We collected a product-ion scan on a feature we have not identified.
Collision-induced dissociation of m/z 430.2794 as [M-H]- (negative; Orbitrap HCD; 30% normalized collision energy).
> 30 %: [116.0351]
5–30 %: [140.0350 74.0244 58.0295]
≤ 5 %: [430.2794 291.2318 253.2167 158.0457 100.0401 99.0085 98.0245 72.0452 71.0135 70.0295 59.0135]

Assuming [M-H]-, what neutral mass results? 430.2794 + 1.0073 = 431.2867 Da.
Of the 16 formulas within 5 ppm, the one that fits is C22H41NO7 (-3.8 ppm, RDBE 3).
Assign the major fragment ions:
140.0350 C6H6NO3-, loss of C16H34O4
116.0351 C4H6NO3-, loss of C18H34O4
74.0244 C2H4NO2-, loss of C20H36O5; glycinate
58.0295 C2H4NO-, loss of C20H36O6
Fragment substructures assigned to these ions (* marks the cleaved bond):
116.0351 *C(*)C(O)C(N)C(=O)O
74.0244 *C(N)C(=O)O
The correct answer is Fumifungin, C22H41NO7, SMILES CCCCCCC(O)CCCCCCC=CC(O)C(OC(C)=O)C(O)C(N)C(=O)O.
Class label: Fatty acids and conjugates
Natural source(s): Aspergillus fumigatus
